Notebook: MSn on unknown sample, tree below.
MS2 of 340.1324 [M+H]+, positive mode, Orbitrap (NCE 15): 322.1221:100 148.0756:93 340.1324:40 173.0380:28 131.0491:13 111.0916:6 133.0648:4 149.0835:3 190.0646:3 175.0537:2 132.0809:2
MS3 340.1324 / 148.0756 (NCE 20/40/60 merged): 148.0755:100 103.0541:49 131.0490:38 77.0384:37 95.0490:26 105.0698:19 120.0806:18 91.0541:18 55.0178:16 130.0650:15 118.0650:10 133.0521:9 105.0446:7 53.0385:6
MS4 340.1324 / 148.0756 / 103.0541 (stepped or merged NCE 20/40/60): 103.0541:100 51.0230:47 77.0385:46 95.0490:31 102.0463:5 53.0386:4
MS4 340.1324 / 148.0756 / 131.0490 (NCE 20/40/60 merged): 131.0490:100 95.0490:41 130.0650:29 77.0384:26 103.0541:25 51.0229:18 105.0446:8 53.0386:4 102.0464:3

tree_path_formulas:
C15H22N3O4S+, minus C6H12N2O3S gives C9H10NO+, minus CH3NO gives C8H7+
C15H22N3O4S+, minus C6H12N2O3S gives C9H10NO+, minus H3N gives C9H7O+
Formula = C15H21N3O4S
Smiles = Cc1nn(C)c(C)c1S(=O)(=O)NCC1(O)CCCc2occc21
